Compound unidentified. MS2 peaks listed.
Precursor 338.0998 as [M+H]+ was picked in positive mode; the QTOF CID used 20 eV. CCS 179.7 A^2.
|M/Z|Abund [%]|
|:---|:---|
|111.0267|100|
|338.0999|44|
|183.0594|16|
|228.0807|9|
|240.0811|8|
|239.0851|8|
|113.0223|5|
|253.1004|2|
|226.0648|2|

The [M+H]+ assignment implies a neutral mass of 338.0998 - 1.0073 = 337.0925 Da.
formula_candidates=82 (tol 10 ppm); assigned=C15H19N3O2S2; error=+1.9 ppm; rdbe=8
Product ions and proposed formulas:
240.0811 C10H14N3O2S+, loss of C5H6S
239.0851 C11H15N2O2S+, loss of C4H5NS
228.0807 C9H14N3O2S+, loss of C6H6S
183.0594 C8H11N2OS+, loss of C7H9NOS
111.0267 C6H7S+, loss of C9H13N3O2S
Assign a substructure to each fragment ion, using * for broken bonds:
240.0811 *CNC(=O)CN1CCOC(c2nccs2)C1
228.0807 *NC(=O)CN1CCOC(c2nccs2)C1
183.0594 *CN1CCOC(c2nccs2)C1
111.0267 *Cc1ccc(C)s1
This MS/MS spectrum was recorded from C1C(c2nccs2)OCCN1CC(=O)NCc1ccc(C)s1, which has the formula C15H19N3O2S2.
